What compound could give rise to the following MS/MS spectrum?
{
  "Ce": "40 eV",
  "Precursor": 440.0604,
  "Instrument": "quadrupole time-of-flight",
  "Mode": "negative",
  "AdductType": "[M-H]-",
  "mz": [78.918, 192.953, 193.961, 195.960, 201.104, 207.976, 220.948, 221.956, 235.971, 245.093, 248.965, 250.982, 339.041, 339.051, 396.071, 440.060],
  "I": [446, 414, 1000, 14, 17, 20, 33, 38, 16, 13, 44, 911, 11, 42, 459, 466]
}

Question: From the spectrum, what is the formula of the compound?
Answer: C21H20BrN3O3
Question: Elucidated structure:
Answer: CC(c1cccc(N2CCOC2=O)c1)N(C)C(=O)c1cc2cc(Br)ccc2[nH]1
Question: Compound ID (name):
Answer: 5-bromo-N-methyl-N-{1-[3-(2-oxo-1,3-oxazolidin-3-yl)phenyl]ethyl}-1H-indole-2-carboxamide
